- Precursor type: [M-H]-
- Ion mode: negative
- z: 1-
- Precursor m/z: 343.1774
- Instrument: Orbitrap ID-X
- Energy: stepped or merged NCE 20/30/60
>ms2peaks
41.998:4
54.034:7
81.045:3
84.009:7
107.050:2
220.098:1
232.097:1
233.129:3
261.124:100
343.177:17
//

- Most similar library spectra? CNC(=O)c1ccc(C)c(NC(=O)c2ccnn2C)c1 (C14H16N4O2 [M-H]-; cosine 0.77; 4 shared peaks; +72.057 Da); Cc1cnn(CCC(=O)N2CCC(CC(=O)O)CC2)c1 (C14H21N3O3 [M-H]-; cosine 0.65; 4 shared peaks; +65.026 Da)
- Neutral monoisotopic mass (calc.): 344.1848
- Candidate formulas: C18H24N4O3 (-0.5 ppm), C14H28F3N2O2P (+1.8 ppm), C12H25N8O2P (+2.5 ppm), C13H27F3N4OS (-3.2 ppm); 22 CHNOPSFCl formulas within 5 ppm
- What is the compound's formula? C18H24N4O3
- What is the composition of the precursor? C18H23N4O3-
- Annotate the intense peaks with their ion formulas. 261.124 C14H17N2O3-, 84.009 C3H2NO2-, 54.034 C3H4N-
- Elucidated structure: Cc1cc(C(=O)NCC(O)c2ccnn2C)ccc1N1CCOCC1
